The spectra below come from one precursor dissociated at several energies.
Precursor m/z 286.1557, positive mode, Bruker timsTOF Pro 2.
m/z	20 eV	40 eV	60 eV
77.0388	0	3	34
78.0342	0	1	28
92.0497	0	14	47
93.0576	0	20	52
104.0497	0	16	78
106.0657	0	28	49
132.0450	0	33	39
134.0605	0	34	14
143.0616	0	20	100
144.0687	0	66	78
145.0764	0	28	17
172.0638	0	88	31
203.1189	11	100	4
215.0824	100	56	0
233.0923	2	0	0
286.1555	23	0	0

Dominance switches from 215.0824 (C12H11N2O2+) to 143.0616 (C9H7N2+) across the collision energy range.
Adduct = [M+H]+
Fragments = 215.0824 C12H11N2O2+, 203.1189 C12H15N2O+, 172.0638 C10H8N2O+, 145.0764 C9H9N2+, 144.0687 C9H8N2+, 143.0616 C9H7N2+, 134.0605 C8H8NO+, 132.0450 C8H6NO+
Formula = C16H19N3O2
Smiles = O=C(c1cccc(NCc2cc(C)on2)c1)N1CCCC1
